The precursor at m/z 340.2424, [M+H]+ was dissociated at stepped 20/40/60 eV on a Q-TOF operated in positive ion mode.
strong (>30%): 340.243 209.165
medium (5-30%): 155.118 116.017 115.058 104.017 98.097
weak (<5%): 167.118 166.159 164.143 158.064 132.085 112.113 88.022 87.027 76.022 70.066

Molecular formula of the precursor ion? C18H34N3OS+. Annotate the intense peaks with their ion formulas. 209.165 C12H21N2O+, 155.118 C8H15N2O+, 104.017 C3H6NOS+. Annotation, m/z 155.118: C8H15N2O+. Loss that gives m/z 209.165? C6H13NS. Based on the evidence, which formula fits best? C18H33N3OS. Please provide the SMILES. CC(NC(=O)N1CCSCCC1C)C1CCCN(C2CCC2)C1. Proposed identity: N-[1-(1-cyclobutylpiperidin-3-yl)ethyl]-5-methyl-1,4-thiazepane-4-carboxamide.
